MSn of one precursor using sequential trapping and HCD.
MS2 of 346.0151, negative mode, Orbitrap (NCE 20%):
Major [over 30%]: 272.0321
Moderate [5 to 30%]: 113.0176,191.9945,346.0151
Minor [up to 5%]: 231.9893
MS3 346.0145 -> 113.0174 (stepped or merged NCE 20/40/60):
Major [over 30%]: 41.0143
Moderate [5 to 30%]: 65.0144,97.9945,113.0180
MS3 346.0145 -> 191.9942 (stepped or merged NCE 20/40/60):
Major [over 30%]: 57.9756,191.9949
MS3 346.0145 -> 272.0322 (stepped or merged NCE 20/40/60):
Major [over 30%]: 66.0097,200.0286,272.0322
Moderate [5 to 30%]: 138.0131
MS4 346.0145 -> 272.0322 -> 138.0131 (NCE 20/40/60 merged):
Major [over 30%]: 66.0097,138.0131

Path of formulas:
C15H12N3OS3- -(C11H7NOS2)-> C4H5N2S-
C15H12N3OS3- -(C6H6N2OS)-> C9H6NS2-
1. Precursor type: [M-H]-
2. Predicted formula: C15H13N3OS3
3. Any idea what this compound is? N-(4-methyl-1,3-thiazol-2-yl)-2-[(4-phenyl-1,3-thiazol-2-yl)sulfanyl]acetamide
4. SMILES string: Cc1csc(NC(=O)CSc2nc(-c3ccccc3)cs2)n1
